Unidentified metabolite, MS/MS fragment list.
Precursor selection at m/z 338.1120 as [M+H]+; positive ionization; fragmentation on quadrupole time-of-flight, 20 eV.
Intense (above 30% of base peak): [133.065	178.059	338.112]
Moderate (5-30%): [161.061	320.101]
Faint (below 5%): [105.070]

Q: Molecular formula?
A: C16H14F3N3O2
Q: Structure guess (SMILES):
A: O=C(NCc1ncc(C(F)(F)F)cn1)C1COc2ccccc2C1
